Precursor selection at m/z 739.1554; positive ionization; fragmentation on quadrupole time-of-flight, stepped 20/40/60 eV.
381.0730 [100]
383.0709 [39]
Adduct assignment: [2M+Na]+. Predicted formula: C17H15ClN4O3.
